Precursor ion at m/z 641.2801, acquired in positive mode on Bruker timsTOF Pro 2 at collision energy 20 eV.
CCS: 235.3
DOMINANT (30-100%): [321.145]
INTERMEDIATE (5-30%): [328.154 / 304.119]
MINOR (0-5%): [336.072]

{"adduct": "[2M+H]+", "neutral_mass": "320.1372", "formula": "C16H20N2O5", "fragments": "321.145 C16H21N2O5+, 304.119 C16H18NO5+", "groups": "carboxylic acid; amide; benzene ring; piperidine", "smiles": "CC1CCCN(C(=O)COc2ccc(C(N)=O)cc2)C1C(=O)O"}
